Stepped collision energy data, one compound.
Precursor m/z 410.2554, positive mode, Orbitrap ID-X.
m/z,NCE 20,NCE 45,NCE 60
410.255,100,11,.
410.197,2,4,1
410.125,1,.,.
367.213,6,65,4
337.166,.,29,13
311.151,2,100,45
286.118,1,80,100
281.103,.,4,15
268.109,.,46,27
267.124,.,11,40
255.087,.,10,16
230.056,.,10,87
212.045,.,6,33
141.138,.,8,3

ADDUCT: [M+H]+
FRAGMENTS: 367.213 C21H27N4O2+, 337.166 C19H21N4O2+, 311.151 C17H19N4O2+, 281.103 C15H13N4O2+, 268.109 C15H14N3O2+, 267.124 C15H15N4O+, 255.087 C13H11N4O2+, 212.045 C11H6N3O2+
FORMULA: C23H31N5O2
SMILES: CC(C)CN1CCN(C(=O)c2cc3c(=O)n(CC(C)C)c4ccccc4n3n2)CC1
NAME: 5-(2-METHYLPROPYL)-2-[4-(2-METHYLPROPYL)PIPERAZINE-1-CARBONYL]-4H,5H-PYRAZOLO[1,5-A]QUINOXALIN-4-ONE
